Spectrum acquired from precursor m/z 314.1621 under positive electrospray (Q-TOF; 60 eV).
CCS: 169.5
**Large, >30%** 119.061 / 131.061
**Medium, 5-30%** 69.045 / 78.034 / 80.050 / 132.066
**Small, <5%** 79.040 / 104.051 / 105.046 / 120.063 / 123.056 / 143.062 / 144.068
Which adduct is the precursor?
[M+H]+
Neutral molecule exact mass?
313.1539
Elemental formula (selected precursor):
C16H20N5O2+
Determine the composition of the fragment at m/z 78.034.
C5H4N+
If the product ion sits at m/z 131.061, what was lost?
C8H13N3O2
Identify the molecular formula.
C16H19N5O2
Structure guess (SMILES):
COC1CC(c2nc(C)no2)N(Cc2cnc3ccccn23)C1
